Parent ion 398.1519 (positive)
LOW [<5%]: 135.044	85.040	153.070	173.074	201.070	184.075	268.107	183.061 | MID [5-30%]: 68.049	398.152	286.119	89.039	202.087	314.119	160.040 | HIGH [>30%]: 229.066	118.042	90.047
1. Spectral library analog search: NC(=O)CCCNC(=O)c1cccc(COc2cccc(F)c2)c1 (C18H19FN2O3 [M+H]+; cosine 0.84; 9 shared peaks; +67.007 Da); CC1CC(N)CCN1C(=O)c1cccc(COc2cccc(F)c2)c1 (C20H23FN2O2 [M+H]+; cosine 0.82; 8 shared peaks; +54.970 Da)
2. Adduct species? [M+H]+
3. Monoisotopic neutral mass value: 397.1438
4. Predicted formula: C21H20FN3O4
5. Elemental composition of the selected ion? C21H21FN3O4+
6. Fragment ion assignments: 286.119 C15H16N3O3+, 229.066 C14H10FO2+, 68.049 C4H6N+
7. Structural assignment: c1(OCc2cccc(C(=O)N3CC(O)CC3c3nnc(C)o3)c2)cccc(F)c1
8. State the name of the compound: (3R,5R)-1-{3-[(3-fluorophenoxy)methyl]benzoyl}-5-(5-methyl-1,3,4-oxadiazol-2-yl)pyrrolidin-3-ol
9. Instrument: Bruker timsTOF Pro 2
10. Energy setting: 20/40/60 eV combined
11. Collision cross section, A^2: 188.2
